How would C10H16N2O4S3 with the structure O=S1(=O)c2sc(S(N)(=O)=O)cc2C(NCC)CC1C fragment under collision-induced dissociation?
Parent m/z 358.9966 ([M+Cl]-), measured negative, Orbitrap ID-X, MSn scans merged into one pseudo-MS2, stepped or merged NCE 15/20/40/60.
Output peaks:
large (>30%):
323.019 [C10H15N2O4S3-], 77.965 [NO2S-]
medium (5-30%):
244.046 [C10H14NO2S2-]
small (<5%):
63.962 [O2S-], 80.980 [C4HS-], 95.991
